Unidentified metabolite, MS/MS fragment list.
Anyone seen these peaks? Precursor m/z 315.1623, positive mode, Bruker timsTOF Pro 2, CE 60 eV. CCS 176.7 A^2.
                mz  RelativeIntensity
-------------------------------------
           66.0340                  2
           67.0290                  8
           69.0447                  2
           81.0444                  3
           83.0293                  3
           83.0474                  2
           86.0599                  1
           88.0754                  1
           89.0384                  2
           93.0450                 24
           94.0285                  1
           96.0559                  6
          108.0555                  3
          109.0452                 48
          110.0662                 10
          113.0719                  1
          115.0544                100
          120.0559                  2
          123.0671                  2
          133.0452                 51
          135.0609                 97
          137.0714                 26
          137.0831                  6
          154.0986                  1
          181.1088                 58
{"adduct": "[M+H]+", "neutral_mass": "314.1543", "formula": "C17H19FN4O", "rdbe": "10", "groups": "aniline nitrogen; benzene ring; morpholine; pyrimidine; aryl fluoride", "smiles": "Fc1cccc2c1CCC2Nc1cc(N2CCOCC2)ncn1"}
